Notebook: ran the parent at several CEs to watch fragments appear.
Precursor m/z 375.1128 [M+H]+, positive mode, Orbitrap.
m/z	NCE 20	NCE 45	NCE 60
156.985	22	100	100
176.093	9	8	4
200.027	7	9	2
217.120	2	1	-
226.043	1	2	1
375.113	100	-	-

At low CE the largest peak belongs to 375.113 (C17H17ClFN6O+); by high CE, 156.985 (C7H3ClFO+) is largest.
Q: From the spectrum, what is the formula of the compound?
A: C17H16ClFN6O
Q: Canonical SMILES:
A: Cn1cnc2c(N3CCN(C(=O)c4ccc(Cl)cc4F)CC3)ncnc21
